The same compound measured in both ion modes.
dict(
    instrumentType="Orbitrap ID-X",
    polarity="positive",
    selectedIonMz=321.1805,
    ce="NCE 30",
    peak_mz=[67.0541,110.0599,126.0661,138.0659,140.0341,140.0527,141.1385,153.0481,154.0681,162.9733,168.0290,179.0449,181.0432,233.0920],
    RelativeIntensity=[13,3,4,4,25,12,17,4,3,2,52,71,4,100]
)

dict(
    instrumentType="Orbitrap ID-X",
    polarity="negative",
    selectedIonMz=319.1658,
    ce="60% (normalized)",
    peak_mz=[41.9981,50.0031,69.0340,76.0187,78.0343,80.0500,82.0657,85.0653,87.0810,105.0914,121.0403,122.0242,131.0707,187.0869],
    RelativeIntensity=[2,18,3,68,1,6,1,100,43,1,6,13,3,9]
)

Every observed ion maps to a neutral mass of 320.1732 from 321.1805 as [M+H]+, 320.1731 from 319.1658 as [M-H]-.
{"formula": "C17H24N2O4", "fragments": "from the [M+H]+ precursor, 233.0920 C12H13N2O3+, 179.0449 C8H7N2O3+, 110.0599 C6H8NO+, 67.0541 C5H7+", "smiles": "CC(C)CCOC1CCN(C(=O)c2ccc(C(=O)O)cn2)CC1"}
